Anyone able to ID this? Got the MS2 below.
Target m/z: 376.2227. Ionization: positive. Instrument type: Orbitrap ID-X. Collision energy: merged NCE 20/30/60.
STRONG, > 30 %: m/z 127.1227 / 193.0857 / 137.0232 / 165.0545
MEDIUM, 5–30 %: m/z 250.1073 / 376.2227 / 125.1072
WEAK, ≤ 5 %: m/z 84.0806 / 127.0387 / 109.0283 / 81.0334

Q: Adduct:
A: [M+H]+
Q: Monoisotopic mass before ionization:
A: 375.2158
Q: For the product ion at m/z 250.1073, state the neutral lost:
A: C7H14N2
Q: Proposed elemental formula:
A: C20H29N3O4
Q: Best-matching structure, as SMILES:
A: CCOc1ccc(C(=O)NCC(=O)N2CCN3CCCC3C2)cc1OCC
Q: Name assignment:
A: 3,4-diethoxy-N-(2-{octahydropyrrolo[1,2-a]pyrazin-2-yl}-2-oxoethyl)benzamide
